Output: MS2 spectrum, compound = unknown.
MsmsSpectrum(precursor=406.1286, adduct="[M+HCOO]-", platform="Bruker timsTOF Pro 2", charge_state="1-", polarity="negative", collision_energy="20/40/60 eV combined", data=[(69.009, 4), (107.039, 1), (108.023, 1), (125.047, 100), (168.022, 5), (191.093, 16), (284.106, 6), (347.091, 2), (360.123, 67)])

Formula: C17H20ClN5O2
Smiles: n1cn(C2CCN(C(=O)c3ccc(C)cc3Cl)CC2)c(N)c1C(N)=O
